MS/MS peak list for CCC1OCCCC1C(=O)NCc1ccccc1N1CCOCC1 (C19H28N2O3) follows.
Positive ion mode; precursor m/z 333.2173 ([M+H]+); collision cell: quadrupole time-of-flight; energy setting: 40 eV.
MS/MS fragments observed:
{113.097 / 10, 118.066 / 7, 120.081 / 5, 141.092 / 8, 146.097 / 20, 148.113 / 17, 164.108 / 12, 176.108 / 100}
Ion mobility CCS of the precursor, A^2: 179.4
